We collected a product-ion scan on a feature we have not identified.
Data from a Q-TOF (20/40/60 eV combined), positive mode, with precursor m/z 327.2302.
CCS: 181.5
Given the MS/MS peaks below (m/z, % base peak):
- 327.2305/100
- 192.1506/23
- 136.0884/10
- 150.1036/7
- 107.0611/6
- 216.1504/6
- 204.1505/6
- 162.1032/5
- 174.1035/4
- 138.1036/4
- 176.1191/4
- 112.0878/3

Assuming [M+H]+, subtracting the adduct gives 327.2302 - 1.0073 = 326.2229 Da for the neutral.
How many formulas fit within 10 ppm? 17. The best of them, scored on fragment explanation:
C15H27FN6O -0.4 ppm, 87%
C17H31ClN4 -2.5 ppm, 69%
C18H26N6 +3.2 ppm, 100%
C15H30N6S -7.2 ppm, 87%
C17H30N2O4 +7.3 ppm, 21%
Going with C18H26N6 here - most fragments fit it, +3.2 ppm off, RDBE 9.
Sub-formulas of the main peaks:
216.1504 C13H18N3+, loss of C5H9N3
192.1506 C11H18N3+, loss of C7H9N3
150.1036 C8H12N3+, loss of C10H15N3
136.0884 C7H10N3+, loss of C11H17N3
107.0611 C6H7N2+, loss of C12H20N4
The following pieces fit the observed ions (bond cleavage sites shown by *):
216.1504 *C1CN(c2nc(C)cnc2C)CC1C1CC1
150.1036 *CN(C*)c1nc(C)cnc1C
107.0611 *c1nc(C)cnc1C
Output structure Cc1cnc(C)c(N2CC(c3nc(C(C)C)n[nH]3)C(C3CC3)C2)n1, formula C18H26N6.
